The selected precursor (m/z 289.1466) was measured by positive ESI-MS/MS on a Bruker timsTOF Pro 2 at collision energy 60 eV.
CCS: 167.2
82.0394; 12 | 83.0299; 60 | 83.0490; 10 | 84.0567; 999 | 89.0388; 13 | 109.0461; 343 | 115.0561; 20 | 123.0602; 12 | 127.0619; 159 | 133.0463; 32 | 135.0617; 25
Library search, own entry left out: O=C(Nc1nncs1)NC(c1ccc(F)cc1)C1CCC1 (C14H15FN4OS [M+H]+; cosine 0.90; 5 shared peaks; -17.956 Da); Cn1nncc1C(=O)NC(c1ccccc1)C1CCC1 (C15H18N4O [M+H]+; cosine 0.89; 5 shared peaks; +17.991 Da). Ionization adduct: [M+H]+. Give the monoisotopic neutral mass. 288.1386. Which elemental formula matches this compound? C15H17FN4O. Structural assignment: Cn1nncc1C(=O)NC1(Cc2cccc(F)c2)CCC1. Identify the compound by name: N-{1-[(3-fluorophenyl)methyl]cyclobutyl}-1-methyl-1H-1,2,3-triazole-5-carboxamide.
